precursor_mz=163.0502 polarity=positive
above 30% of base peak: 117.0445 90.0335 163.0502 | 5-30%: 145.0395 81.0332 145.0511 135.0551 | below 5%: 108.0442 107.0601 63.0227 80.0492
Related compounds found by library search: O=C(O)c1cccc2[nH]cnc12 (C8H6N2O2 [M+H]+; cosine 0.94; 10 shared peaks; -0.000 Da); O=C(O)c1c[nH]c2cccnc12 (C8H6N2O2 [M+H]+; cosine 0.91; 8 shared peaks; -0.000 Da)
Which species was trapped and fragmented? [M+H]+
Which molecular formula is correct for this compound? C8H6N2O2
Which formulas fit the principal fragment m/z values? 145.0395 C8H5N2O+; 135.0551 C7H7N2O+; 117.0445 C7H5N2+
Identify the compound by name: 1H-Indazole-7-carboxylic acid
Tentative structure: c1ccc2cn[nH]c2c1C(=O)O
Instrument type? Orbitrap ID-X
Collision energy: 45% (normalized)
